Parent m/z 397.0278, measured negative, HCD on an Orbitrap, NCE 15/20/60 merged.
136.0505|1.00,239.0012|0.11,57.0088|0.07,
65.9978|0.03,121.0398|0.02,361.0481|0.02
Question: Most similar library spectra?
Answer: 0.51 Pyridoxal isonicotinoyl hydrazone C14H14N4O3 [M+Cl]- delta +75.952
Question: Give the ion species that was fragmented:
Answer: [M+Cl]-
Question: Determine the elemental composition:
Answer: C16H12ClFN4O3
Question: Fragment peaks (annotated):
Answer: 57.0088 CHN2O-
Question: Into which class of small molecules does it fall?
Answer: Organoheterocyclic compounds > Pyrrolidines > Phenylpyrrolidines
Question: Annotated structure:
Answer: O=C(NNC1CC(=O)N(c2ccc(F)c(Cl)c2)C1=O)c1ccncc1
